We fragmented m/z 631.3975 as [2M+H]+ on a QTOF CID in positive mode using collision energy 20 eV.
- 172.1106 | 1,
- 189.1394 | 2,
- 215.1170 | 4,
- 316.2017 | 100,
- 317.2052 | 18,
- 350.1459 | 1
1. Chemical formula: C18H25N3O2
2. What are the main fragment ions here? 316.2017 C18H26N3O2+; 215.1170 C13H15N2O+
3. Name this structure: 3-[2-(1,6-dimethyl-1H-indol-3-yl)ethyl]-1-(oxan-4-yl)urea
4. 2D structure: c1cc2c(CCNC(=O)NC3CCOCC3)cn(C)c2cc1C
